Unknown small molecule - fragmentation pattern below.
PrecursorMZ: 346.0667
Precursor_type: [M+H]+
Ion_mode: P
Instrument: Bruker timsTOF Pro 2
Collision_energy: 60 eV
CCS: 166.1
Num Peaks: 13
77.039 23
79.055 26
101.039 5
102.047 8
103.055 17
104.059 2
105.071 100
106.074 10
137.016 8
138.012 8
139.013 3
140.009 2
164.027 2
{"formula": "C18H16ClNO2S", "smiles": "Cc1ccc(CS(=O)Cc2coc(-c3ccccc3Cl)n2)cc1", "name": "2-(2-chlorophenyl)-4-{[(4-methylphenyl)methanesulfinyl]methyl}-1,3-oxazole"}
